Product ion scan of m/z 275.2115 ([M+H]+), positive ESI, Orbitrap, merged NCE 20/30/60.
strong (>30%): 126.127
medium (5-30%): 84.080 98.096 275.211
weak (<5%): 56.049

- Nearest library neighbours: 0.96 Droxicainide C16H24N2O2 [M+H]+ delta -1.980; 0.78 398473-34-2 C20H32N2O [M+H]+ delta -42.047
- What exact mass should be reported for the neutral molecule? 274.2045
- Possible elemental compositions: C17H26N2O (-1.1 ppm), C10H23FN8 (+4.6 ppm)
- Empirical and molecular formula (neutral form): C17H26N2O
- What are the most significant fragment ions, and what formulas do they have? 126.127 C8H16N+; 98.096 C6H12N+; 84.080 C5H10N+
- Do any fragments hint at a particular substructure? 84.080 = tetrahydropyridinium (piperidine type)
- SMILES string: CCCN1CCCCC1C(=O)Nc1c(C)cccc1C
- Proposed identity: Ropivacaine
